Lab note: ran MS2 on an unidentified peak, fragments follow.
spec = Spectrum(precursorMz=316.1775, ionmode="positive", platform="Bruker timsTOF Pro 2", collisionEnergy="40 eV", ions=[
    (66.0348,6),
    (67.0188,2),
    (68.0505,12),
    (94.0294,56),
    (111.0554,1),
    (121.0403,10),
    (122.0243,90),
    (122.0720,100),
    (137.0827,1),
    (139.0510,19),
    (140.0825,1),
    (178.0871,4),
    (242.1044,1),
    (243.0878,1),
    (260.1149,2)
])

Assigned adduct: [M+H]+. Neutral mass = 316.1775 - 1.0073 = 315.1702 Da.
formula_candidates=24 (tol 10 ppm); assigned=C16H21N5O2; error=+2.2 ppm; rdbe=9
Major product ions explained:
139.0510 C6H7N2O2+, loss of C10H15N3
122.0720 C6H8N3+, loss of C10H14N2O2
122.0243 C6H4NO2+, loss of C10H18N4
94.0294 C5H4NO+, loss of C11H18N4O
68.0505 C4H6N+, loss of C12H16N4O2
Pieces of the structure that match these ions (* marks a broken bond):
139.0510 *NC(=O)c1ccnc(O*)c1
122.0720 *Cc1nc(C2CC2)n[nH]1
122.0243 *Oc1cc(C(*)=O)ccn1
94.0294 *Oc1cc(*)ccn1
Record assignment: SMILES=CCC(C)Oc1cc(C(=O)NCc2nc(C3CC3)n[nH]2)ccn1; formula=C16H21N5O2
